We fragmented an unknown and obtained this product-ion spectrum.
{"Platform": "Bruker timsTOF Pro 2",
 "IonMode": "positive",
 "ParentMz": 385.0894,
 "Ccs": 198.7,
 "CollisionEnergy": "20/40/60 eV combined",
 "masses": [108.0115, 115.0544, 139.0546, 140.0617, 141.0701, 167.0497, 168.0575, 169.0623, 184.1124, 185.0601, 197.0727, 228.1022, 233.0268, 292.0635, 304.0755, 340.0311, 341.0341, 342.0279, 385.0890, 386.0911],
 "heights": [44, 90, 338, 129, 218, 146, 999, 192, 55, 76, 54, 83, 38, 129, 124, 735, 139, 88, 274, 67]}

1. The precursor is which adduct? [M+H]+
2. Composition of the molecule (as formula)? C16H20N2O5S2
3. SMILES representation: CN(C)S(=O)(=O)c1ccc(Oc2ccc(S(=O)(=O)N(C)C)cc2)cc1
4. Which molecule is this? 4-[4-(dimethylsulfamoyl)phenoxy]-N,N-dimethylbenzene-1-sulfonamide
